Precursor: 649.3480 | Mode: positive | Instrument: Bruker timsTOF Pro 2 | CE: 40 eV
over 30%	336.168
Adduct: [2M+Na]+
Formula: C18H23N3O2
Fragments: 336.168 C18H23N3NaO2+
